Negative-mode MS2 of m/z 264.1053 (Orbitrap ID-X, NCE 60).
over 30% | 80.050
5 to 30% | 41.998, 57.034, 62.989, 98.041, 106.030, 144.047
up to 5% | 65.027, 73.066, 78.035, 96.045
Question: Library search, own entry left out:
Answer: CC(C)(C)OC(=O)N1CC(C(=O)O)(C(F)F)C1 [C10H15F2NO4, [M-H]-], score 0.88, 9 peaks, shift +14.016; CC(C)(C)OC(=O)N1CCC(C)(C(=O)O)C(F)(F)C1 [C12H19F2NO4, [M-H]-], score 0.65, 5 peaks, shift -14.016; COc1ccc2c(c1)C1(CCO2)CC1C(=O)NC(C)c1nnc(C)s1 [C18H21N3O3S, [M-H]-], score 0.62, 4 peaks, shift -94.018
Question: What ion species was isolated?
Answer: [M-H]-
Question: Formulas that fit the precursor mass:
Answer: C11H17F2NO4 (0.0 ppm), C9H20ClN5S (-0.8 ppm), C7H16FN7OS (+1.8 ppm), C14H16FNO3 (+4.4 ppm), C11H21Cl2N3 (+5.0 ppm); 7 CHNOPSFCl formulas within 5 ppm
Question: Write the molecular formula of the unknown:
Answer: C11H17F2NO4
Question: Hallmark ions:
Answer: 41.998 = cyanate
Question: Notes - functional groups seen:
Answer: carboxylic acid; carbamate; piperidine
Question: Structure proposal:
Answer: C1(C(=O)O)CN(C(=O)OC(C)(C)C)CCC1(F)F
